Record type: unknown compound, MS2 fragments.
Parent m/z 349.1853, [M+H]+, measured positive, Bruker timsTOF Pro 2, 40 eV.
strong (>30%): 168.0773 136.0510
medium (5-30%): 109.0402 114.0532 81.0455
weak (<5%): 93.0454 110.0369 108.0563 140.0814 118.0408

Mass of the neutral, [M+H]+ basis: 349.1853 - 1.0073 = 348.1780 Da
formula_candidates=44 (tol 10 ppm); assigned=C15H23F3N4O2; error=+2.0 ppm; rdbe=5
Reading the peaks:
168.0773 C7H10N3O2+, loss of C8H14F3N
136.0510 C6H6N3O+, loss of C9H18F3NO
114.0532 C3H7F3N+, loss of C12H17N3O2
Fragmentation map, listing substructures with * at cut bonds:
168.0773 *C(=O)Nc1cnn(CCOC)c1
136.0510 *CCn1cc(NC(*)=O)cn1
114.0532 *N(*)CCC(F)(F)F
Answer: 1-cyclopentyl-3-[1-(2-methoxyethyl)-1H-pyrazol-4-yl]-1-(3,3,3-trifluoropropyl)urea; C15H23F3N4O2; COCCn1cc(NC(=O)N(CCC(F)(F)F)C2CCCC2)cn1
